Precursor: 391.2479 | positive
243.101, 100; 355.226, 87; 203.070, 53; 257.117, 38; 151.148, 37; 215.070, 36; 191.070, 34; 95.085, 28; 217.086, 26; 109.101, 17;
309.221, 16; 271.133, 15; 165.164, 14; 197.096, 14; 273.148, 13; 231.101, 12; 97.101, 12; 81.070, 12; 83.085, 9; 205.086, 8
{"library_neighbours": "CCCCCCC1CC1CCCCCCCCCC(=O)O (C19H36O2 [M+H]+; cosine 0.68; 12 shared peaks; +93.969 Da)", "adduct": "[M+H]+", "neutral_mass": "390.2406", "formula": "C23H34O5", "fragments": "355.226 C23H31O3+; 257.117 C16H17O3+; 243.101 C15H15O3+; 203.070 C12H11O3+; 151.148 C11H19+", "neutral_losses": "H4O2 (two waters) to 355.226", "class": "Phenoxyacetic acid derivatives", "smiles": "CCCCCC(O)CCC1C(O)CC2Cc3c(cccc3OCC(=O)O)CC21", "name": "Treprostinil", "instrument": "Orbitrap ID-X", "collision_energy": "NCE 20%"}
